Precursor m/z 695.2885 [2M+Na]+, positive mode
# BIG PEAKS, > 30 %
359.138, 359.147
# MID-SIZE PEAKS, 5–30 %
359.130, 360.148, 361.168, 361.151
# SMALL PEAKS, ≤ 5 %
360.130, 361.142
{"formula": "C17H24N2O3S", "instrument": "Bruker timsTOF Pro 2", "collision_energy": "20 eV", "ccs": "257.6"}
